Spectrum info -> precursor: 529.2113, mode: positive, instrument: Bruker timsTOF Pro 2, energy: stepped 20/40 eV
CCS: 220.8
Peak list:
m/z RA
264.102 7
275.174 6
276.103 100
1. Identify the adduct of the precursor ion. [2M+Na]+
2. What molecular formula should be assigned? C13H16FNO3
